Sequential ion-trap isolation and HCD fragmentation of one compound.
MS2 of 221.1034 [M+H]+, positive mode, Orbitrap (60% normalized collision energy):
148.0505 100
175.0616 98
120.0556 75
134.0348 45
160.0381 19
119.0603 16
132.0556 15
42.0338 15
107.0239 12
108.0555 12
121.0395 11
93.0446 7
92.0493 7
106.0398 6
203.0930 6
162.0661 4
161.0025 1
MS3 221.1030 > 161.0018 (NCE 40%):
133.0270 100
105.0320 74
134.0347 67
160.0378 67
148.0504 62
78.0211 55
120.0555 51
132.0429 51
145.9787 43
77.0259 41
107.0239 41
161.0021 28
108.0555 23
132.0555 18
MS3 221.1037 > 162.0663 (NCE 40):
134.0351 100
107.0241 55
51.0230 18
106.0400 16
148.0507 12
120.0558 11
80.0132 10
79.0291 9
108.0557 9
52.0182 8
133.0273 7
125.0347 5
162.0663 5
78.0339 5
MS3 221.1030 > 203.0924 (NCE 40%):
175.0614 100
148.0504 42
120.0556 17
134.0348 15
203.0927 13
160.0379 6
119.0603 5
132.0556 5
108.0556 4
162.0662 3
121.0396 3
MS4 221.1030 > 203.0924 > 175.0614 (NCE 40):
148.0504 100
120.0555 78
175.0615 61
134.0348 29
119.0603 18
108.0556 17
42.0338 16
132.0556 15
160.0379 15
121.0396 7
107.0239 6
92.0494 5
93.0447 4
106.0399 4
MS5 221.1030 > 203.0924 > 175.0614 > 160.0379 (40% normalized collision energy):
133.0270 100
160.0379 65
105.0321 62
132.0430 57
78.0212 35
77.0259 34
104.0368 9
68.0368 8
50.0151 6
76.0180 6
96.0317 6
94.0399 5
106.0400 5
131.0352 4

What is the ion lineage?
C10H13N4O2+ -(H2O)-> C10H11N4O+ -(C2H4)-> C8H7N4O+ -(CH3)-> C7H4N4O+
formula	C10H12N4O2
smiles	CCn1cc(C(=O)O)c(-c2cnn(C)c2)n1
